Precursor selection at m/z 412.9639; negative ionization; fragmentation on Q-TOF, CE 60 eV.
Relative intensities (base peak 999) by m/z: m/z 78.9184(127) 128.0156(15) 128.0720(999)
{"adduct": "[M-H]-", "formula": "C15H15BrN2O3S2", "groups": "carboxylic acid; amide; piperidine; thiophene; thiazole; aryl bromide", "smiles": "C(=O)(O)C1CCCN(C(=O)Cc2csc(-c3cc(Br)cs3)n2)C1"}
